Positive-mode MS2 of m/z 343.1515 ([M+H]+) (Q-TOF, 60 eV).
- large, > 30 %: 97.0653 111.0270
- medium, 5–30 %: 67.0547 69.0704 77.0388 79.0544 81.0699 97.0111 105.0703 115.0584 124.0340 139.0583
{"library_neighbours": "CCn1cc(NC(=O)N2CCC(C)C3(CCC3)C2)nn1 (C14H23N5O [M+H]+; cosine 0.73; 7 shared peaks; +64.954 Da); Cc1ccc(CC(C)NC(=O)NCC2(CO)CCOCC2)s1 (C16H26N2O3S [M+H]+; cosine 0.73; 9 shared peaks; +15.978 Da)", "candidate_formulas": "C16H26N2O2S2 (+1.9 ppm), C13H19FN6O4 (-2.8 ppm), C21H23FOS (-3.3 ppm), C16H18F4N4 (-7.4 ppm); 60 CHNOPSFCl formulas within 10 ppm", "formula": "C16H26N2O2S2", "smiles": "CSC1(CNC(=O)NC(C)Cc2ccc(C)s2)CCOCC1"}
